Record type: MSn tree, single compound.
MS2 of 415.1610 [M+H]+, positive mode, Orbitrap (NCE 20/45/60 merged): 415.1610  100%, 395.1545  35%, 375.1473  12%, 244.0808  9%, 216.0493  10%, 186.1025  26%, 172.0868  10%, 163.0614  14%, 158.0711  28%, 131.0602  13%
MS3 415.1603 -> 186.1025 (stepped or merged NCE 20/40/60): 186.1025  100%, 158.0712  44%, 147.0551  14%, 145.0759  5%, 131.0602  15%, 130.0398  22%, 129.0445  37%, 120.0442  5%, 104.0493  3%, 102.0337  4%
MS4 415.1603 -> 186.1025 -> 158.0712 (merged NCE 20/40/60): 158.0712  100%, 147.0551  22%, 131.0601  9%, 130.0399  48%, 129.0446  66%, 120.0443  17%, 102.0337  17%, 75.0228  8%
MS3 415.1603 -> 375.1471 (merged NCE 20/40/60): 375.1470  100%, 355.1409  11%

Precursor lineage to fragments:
C19H18F3N8+ -(C8H6F3N5)-> C11H12N3+ -(C2H4)-> C9H8N3+
C19H18F3N8+ -(F2H2)-> C19H16FN8+
Composition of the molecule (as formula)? C19H17F3N8. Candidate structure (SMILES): FC(F)(F)c1nnc2ccc(N3CCCN(c4cnc5ccccc5n4)CC3)nn12.
